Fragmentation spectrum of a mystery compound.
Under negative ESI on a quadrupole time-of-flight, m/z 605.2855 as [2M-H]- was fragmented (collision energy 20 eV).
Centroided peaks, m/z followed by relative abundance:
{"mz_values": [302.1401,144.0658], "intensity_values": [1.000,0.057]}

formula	C17H21NO4
smiles	O=C(O)CC1COCCN1C(=O)C1CCCc2ccccc21
